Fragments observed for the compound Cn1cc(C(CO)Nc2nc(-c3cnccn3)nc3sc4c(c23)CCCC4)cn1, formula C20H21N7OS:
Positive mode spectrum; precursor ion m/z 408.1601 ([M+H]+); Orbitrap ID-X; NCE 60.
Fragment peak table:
# Ion m/z | height | assignment
42.0337 | 3 | C2H4N+
55.0414 | 4 | 
56.0492 | 5 | 
68.0491 | 6 | 
70.0648 | 6 | 
79.0288 | 3 | C4H3N2+
80.0490 | 4 | C5H6N+
83.0599 | 7 | C4H7N2+
95.0600 | 13 | C5H7N2+
96.0678 | 40 | C5H8N2+
97.0392 | 8 | 
97.0756 | 23 | C5H9N2+
98.0597 | 3 | 
107.0598 | 3 | C6H7N2+
125.0705 | 100 | C6H9N2O+
179.0637 | 7 | 
256.0648 | 9 | C12H10N5S+
267.0698 | 66 | C14H11N4S+
284.0964 | 61 | C14H14N5S+
285.0815 | 3 | C14H13N4OS+
